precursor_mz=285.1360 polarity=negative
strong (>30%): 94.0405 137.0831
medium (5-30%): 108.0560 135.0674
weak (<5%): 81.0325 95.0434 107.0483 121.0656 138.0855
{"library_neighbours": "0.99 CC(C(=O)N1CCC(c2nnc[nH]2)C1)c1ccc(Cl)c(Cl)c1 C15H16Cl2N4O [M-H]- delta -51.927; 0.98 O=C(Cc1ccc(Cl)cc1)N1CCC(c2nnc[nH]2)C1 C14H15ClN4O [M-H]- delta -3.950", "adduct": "[M-H]-", "candidate_formulas": "C15H18N4O2 (+1.1 ppm), C14H23ClN2O2 (-5.3 ppm), C9H23ClN4O4 (+8.7 ppm), C13H17F3N4 (+9.6 ppm); 24 CHNOPSFCl formulas within 10 ppm", "formula": "C15H18N4O2", "precursor_ion": "C15H17N4O2-", "fragments": "137.0831 C6H9N4-, 135.0674 C6H7N4-, 108.0560 C5H6N3-, 107.0483 C7H7O-, 94.0405 C4H4N3-", "smiles": "c1cc(C(=O)N2CCC(c3nnc[nH]3)C2)c(O)c(C)c1C", "instrument": "Bruker timsTOF Pro 2", "collision_energy": "60 eV", "ccs": "167.6"}
